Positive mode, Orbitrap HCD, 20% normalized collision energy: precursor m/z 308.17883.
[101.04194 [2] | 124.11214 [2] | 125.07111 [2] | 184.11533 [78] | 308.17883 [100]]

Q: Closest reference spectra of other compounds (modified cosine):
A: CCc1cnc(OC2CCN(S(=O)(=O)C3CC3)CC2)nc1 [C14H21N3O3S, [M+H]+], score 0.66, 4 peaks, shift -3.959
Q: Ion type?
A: [M+H]+
Q: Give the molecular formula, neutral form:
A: C16H25N3OS
Q: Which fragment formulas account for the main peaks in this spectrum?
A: 184.11533 C10H18NS+
Q: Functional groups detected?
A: tertiary amine; thioether; piperidine; pyrimidine
Q: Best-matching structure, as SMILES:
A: C1CN(C2CCSCC2)CCC1Oc1ncc(CC)cn1
